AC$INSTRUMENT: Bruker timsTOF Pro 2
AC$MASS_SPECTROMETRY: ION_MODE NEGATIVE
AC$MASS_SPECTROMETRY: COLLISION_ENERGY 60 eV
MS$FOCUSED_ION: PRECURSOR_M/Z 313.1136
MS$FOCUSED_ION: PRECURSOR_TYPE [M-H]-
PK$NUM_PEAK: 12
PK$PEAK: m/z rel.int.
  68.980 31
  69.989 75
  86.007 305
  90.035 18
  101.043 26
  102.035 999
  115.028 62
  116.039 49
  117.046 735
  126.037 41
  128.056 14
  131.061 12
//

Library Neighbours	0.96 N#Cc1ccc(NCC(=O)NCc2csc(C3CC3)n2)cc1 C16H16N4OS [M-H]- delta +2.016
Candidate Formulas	C16H18N4OS (+2.4 ppm), C8H14F4N8O (-5.7 ppm), C8H17ClF2N8O (+8.5 ppm), C9H19FN4O7 (-9.2 ppm); 46 CHNOPSFCl formulas within 10 ppm
Formula	C16H18N4OS
Smiles	CC(C)c1nc(CNC(=O)CNc2ccc(C#N)cc2)cs1
